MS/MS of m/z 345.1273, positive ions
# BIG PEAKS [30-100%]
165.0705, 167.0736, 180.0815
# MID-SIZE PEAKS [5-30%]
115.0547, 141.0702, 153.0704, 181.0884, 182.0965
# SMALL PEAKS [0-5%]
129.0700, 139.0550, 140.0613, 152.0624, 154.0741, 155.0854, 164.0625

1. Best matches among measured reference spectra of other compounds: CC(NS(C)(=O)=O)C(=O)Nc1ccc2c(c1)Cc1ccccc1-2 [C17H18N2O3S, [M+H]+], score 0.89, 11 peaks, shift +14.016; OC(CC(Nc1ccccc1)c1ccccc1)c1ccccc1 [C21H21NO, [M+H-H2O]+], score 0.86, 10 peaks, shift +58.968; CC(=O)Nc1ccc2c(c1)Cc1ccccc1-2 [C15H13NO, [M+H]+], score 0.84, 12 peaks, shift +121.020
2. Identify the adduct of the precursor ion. [M+H]+
3. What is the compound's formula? C18H20N2O3S
4. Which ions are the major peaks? 182.0965 C13H12N+, 180.0815 C13H10N+, 165.0705 C13H9+, 164.0625 C13H8+, 155.0854 C12H11+, 153.0704 C12H9+, 152.0624 C12H8+
5. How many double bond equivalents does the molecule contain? 10
6. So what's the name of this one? 2-({[1,1'-biphenyl]-2-yl}amino)-N-(1,1-dioxo-1lambda6-thiolan-3-yl)acetamide
7. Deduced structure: O=C(CNc1ccccc1-c1ccccc1)NC1CCS(=O)(=O)C1
8. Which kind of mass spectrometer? Bruker timsTOF Pro 2
9. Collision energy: 60 eV
10. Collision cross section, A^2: 185.5
